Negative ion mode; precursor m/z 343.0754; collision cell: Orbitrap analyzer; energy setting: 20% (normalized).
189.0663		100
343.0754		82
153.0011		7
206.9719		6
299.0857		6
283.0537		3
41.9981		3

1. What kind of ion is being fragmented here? [M-H]-
2. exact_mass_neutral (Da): 344.0831
3. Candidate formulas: C20H13ClN4 (-0.6 ppm), C17H16N2O4S (-1.2 ppm), C18H17FN2S2 (+2.8 ppm), C13H19ClF2O6 (-3.3 ppm), C12H19F3N2O2S2 (-3.9 ppm); 52 CHNOPSFCl formulas within 5 ppm
4. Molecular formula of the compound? C17H16N2O4S
5. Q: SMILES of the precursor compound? O=C(O)CC(NC(=O)c1ccc2c(c1)CCC(=O)N2)c1cccs1
